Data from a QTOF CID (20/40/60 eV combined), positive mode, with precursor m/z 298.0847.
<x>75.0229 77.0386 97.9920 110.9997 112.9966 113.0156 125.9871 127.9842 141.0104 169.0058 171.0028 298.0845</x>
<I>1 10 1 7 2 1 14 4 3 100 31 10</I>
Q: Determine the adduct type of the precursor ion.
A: [M+H]+
Q: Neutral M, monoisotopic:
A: 297.0768
Q: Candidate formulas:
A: C14H16ClNO4 (+2.1 ppm), C15H12ClN5 (-2.4 ppm), C7H13ClFN7O3 (+7.3 ppm), C13H11N7S (-7.5 ppm), C14H17Cl2N3 (-8.5 ppm); 46 CHNOPSFCl formulas within 10 ppm
Q: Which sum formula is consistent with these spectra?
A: C14H16ClNO4
Q: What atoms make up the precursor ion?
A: C14H17ClNO4+
Q: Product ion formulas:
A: 169.0058 C8H6ClO2+, 125.9871 C6H3ClO+, 77.0386 C6H5+
Q: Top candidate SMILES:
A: C1CN(C(=O)c2ccc(OC)cc2Cl)CCC1C(=O)O
